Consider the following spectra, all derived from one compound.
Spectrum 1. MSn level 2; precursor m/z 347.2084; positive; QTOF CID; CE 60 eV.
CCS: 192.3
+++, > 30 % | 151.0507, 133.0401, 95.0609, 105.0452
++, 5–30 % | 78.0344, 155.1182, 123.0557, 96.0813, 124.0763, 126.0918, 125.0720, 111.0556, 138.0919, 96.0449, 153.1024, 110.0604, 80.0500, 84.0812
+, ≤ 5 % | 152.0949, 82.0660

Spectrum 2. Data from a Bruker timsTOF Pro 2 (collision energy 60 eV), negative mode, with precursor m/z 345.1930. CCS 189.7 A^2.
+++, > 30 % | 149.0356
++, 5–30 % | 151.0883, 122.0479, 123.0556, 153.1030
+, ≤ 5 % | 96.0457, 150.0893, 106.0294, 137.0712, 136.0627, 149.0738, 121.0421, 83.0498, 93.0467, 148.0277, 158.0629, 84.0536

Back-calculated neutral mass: 346.2011 from 347.2084 as [M+H]+, 346.2003 from 345.1930 as [M-H]-.
formula	C18H26N4O3
fragments	from the [M+H]+ precursor, 151.0507 C7H7N2O2+; 133.0401 C7H5N2O+; 105.0452 C6H5N2+; 95.0609 C5H7N2+; 78.0344 C5H4N+
smiles	Cc1cnc(OC(C)C)c(NC(=O)N2CCCC3C(=O)N(C)CC32)c1
